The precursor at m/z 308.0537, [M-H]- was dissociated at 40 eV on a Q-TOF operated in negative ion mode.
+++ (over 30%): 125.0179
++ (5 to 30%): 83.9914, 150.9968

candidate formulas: C13H15N3O2S2 (+1.3 ppm), C8H7F4N7O2 (+4.0 ppm), C12H11N3O7 (+4.1 ppm), C15H13F2NO2S (-8.2 ppm); 66 CHNOPSFCl formulas within 10 ppm
formula: C13H15N3O2S2
fragments: 150.9968 C6H3N2OS-, 125.0179 C5H5N2S-, 83.9914 C3H2NS-
groups: urea; thiophene; thiazole
smiles: Cc1ccc(CNC(=O)Nc2nc3c(s2)COCC3)s1
name: 3-[(5-methylthiophen-2-yl)methyl]-1-{4H,6H,7H-pyrano[4,3-d][1,3]thiazol-2-yl}urea
